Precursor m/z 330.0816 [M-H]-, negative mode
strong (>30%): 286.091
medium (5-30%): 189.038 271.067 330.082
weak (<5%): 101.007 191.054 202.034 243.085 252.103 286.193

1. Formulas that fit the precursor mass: C14H16ClF2N3O2 (-3.1 ppm), C17H17NO4S (+3.2 ppm), C18H10FN5O (+5.9 ppm), C18H18FNS2 (+7.3 ppm); 67 CHNOPSFCl formulas within 10 ppm
2. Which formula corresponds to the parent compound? C17H17NO4S
3. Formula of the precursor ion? C17H16NO4S-
4. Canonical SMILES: c1(-c2ccc(CNC(=O)C3(C(=O)O)CC3)s2)ccc(OC)cc1
5. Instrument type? Bruker timsTOF Pro 2
6. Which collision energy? 20 eV
7. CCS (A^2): 191.1
